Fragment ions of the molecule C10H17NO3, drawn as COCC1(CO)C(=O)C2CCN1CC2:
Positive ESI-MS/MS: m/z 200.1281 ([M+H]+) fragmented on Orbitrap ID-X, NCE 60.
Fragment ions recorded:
55.0541 [26]
82.0649 [27]
84.0806 [21]
96.0805 [17]
108.0806 [17]
110.0599 [21]
120.0806 [27]
138.0912 [100]
